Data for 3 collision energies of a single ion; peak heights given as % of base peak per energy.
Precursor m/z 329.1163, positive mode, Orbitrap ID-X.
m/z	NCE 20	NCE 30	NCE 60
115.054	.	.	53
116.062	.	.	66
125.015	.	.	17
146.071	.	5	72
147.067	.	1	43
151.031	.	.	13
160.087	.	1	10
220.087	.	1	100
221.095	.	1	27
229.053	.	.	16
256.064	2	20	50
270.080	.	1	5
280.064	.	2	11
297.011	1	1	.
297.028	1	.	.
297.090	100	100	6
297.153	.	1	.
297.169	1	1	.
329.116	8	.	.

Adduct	[M+H]+
Fragments	297.090 C16H14ClN4+, 280.064 C16H11ClN3+, 151.031 C9H8Cl+, 147.067 C7H7N4+, 125.015 C7H6Cl+, 116.062 C9H8+, 115.054 C9H7+
Formula	C17H17ClN4O
Smiles	O(C)C(C)(CNc1ncnc2cnccc12)c1cccc(Cl)c1
Name	N-[2-(3-Chlorophenyl)-2-methoxypropyl]pyrido[3,4-d]pyrimidin-4-amine
